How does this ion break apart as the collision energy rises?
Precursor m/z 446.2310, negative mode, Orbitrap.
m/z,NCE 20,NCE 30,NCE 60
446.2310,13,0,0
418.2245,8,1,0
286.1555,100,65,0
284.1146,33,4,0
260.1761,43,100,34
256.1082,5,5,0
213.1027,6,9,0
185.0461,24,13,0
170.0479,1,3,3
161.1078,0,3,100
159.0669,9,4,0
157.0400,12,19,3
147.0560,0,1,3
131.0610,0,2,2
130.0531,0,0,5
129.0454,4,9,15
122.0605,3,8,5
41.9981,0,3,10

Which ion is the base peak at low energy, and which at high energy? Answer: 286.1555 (C16H20N3O2-) and 161.1078 (C10H13N2-), respectively.
Adduct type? [M-H]-. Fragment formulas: 286.1555 C16H20N3O2-; 284.1146 C14H14N5O2-; 260.1761 C15H22N3O-; 185.0461 C9H5N4O-; 161.1078 C10H13N2-; 129.0454 C8H5N2-. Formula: C24H29N7O2. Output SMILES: CCCC(NC(=O)Cc1ccc(-n2cnnn2)cc1)C(=O)Nc1cccc(N2CCCC2)c1.
